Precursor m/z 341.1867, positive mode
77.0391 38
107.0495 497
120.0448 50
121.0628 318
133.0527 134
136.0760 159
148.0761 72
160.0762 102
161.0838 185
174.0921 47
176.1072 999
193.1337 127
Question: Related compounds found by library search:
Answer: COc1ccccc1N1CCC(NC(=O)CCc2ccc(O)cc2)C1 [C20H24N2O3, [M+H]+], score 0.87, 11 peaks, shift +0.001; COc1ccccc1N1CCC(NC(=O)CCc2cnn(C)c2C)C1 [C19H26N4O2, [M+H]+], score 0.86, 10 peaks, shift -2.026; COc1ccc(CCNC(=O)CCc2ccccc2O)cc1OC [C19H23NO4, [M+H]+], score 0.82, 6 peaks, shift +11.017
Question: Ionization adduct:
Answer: [M+H]+
Question: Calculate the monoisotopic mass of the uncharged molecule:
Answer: 340.1787
Question: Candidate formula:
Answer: C20H24N2O3
Question: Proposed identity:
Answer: 3-(2-hydroxyphenyl)-N-[1-(2-methoxyphenyl)pyrrolidin-3-yl]propanamide
Question: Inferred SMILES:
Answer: COc1ccccc1N1CCC(NC(=O)CCc2ccccc2O)C1
Question: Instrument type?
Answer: Bruker timsTOF Pro 2
Question: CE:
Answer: 40 eV
Question: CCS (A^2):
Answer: 179.2
